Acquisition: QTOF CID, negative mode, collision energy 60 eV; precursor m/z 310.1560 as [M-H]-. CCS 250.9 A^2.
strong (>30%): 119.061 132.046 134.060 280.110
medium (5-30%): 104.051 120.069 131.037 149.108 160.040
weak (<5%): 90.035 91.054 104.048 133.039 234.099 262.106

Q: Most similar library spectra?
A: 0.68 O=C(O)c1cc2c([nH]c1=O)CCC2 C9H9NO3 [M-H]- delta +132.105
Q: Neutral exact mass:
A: 311.1634
Q: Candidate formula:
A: C18H21N3O2
Q: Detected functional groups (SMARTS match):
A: amide, aniline nitrogen, benzene ring, pyridine
Q: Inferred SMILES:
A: CCN(C)c1cccc(NC(=O)c2cc3c([nH]c2=O)CCC3)c1
Q: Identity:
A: N-{3-[ethyl(methyl)amino]phenyl}-2-oxo-1H,2H,5H,6H,7H-cyclopenta[b]pyridine-3-carboxamide
